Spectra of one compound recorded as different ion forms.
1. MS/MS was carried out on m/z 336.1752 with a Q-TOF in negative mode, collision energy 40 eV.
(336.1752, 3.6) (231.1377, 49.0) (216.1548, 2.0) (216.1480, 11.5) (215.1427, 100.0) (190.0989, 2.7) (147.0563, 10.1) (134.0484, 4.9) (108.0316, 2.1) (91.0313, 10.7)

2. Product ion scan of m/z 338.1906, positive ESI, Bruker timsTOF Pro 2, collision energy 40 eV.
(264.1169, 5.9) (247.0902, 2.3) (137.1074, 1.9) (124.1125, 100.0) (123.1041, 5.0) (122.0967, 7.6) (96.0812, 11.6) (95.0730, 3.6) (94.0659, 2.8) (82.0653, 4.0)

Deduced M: 337.1825 from 336.1752 as [M-H]-; 337.1833 from 338.1906 as [M+H]+.
Deduce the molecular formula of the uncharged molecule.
C17H27N3O2S
Major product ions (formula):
from the [M+H]+ precursor, 264.1169 C13H18N3OS+; 124.1125 C8H14N+; 123.1041 C8H13N+; 122.0967 C8H12N+; 96.0812 C6H10N+
Proposed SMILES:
C=CCN1CCC(Nc2ccc(S(=O)(=O)C(C)(C)C)nc2)CC1
